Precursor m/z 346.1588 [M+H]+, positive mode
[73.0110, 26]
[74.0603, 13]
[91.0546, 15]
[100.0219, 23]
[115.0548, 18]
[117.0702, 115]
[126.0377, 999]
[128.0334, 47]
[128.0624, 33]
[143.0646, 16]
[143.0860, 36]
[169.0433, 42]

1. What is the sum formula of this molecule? C18H23N3O2S
2. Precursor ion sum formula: C18H24N3O2S+
3. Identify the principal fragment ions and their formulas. 169.0433 C7H9N2OS+, 143.0860 C11H11+, 128.0624 C10H8+, 126.0377 C6H8NS+, 117.0702 C9H9+
4. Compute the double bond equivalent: 9
5. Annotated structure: Cc1csc(C(C)NC(=O)NC2CCOC(c3ccccc3)C2)n1
6. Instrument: Bruker timsTOF Pro 2
7. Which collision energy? 40 eV
8. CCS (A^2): 188.4
